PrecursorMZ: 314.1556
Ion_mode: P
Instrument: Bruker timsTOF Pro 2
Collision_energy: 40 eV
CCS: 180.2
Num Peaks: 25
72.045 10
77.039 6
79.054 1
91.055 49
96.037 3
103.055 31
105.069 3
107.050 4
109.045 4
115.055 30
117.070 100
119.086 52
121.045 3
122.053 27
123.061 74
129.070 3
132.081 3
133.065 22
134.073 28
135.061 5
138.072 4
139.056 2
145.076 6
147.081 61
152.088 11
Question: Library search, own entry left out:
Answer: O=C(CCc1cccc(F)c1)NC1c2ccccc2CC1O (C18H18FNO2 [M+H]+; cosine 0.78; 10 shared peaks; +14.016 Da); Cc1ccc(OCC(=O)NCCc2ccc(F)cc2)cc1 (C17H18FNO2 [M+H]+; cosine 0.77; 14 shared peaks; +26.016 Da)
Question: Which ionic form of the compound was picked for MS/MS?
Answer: [M+H]+
Question: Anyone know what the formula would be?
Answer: C19H20FNO2
Question: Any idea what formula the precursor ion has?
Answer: C19H21FNO2+
Question: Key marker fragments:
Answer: 91.055 = benzyl/tropylium, 77.039 = phenyl
Question: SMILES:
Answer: O=C(COc1ccc2c(c1)CCC2)NCCc1cccc(F)c1
